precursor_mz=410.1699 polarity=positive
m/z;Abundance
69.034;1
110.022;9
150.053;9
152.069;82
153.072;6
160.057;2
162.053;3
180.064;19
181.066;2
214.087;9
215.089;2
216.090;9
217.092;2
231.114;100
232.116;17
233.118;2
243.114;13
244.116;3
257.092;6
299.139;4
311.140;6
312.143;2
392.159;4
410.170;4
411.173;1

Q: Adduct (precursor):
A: [M+H]+
Q: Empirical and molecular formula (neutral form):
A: C20H22F3N3O3
Q: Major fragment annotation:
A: 214.087 C13H12NO2+, 180.064 C7H9F3NO+, 152.069 C6H9F3N+, 150.053 C6H7F3N+, 110.022 C3H3F3N+
Q: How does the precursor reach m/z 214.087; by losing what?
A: C7H11F3N2O
Q: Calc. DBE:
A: 10
Q: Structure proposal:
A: COc1cc(OC)cc(-c2cccc(NC(=O)C3CCN(CC(F)(F)F)C3)n2)c1
Q: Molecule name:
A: N-[6-(3,5-dimethoxyphenyl)pyridin-2-yl]-1-(2,2,2-trifluoroethyl)pyrrolidine-3-carboxamide
Q: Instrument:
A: Bruker timsTOF Pro 2
Q: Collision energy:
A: 40 eV
Q: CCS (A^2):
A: 196.1
